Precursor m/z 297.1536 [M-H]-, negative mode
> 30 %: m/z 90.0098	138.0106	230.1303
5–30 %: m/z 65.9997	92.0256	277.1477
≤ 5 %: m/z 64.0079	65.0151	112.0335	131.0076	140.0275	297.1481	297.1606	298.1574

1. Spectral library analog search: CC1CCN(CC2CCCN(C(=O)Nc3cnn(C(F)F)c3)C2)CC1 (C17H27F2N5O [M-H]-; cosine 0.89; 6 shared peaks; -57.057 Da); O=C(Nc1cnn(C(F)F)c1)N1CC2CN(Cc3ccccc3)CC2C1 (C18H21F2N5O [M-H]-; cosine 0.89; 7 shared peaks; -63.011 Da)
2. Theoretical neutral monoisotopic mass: 298.1605
3. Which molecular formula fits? C14H20F2N4O
4. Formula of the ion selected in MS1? C14H19F2N4O-
5. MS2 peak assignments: 277.1477 C14H18FN4O-; 230.1303 C13H16N3O-; 138.0106 C5HFN3O-; 90.0098 C4N3-; 65.9997 C3NO-
6. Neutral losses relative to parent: FH (hydrogen fluoride) to 277.1477
7. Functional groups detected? urea, piperidine, pyrazole
8. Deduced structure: O=C(Nc1cnn(C(F)F)c1)N1CCC2(CCCC2)CC1
9. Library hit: N-[1-(difluoromethyl)-1H-pyrazol-4-yl]-8-azaspiro[4.5]decane-8-carboxamide
10. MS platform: Bruker timsTOF Pro 2
11. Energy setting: 40 eV
12. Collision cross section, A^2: 174.2
